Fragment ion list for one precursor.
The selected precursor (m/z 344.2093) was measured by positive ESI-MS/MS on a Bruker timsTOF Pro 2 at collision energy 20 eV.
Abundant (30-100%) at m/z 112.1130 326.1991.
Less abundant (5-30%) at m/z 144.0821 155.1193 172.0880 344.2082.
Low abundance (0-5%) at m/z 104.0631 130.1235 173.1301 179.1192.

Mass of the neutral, [M+H]+ basis: 344.2093 - 1.0073 = 343.2020 Da
A 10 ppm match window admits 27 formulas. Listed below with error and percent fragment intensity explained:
C15H26FN5O3 +0.2 ppm, 85%
C9H27FN9O2P +3.2 ppm, 100%
C18H25N5O2 +3.5 ppm, 100%
Coverage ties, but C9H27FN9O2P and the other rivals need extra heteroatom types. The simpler C18H25N5O2 is right (+3.5 ppm; RDBE 9).
Sub-formulas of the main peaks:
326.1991 C18H24N5O+, loss of water (H2O)
173.1301 C8H17N2O2+, loss of C10H9N3
172.0880 C10H10N3+, loss of C8H16N2O2
155.1193 C8H15N2O+, loss of C10H11N3O
112.1130 C7H14N+, loss of C11H12N4O2
Substructures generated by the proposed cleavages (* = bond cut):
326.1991 *C(C)(C)C1CCCN1C(=O)NC(C)c1ccc(-n2ccnn2)cc1
173.1301 *NC(=O)N1CCCC1C(C)(C)O
172.0880 *C(C)c1ccc(-n2ccnn2)cc1
155.1193 *NC(=O)N1CCCC1C(*)(C)C
Assigned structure CC(NC(=O)N1CCCC1C(C)(C)O)c1ccc(-n2ccnn2)cc1; molecular formula C18H25N5O2.
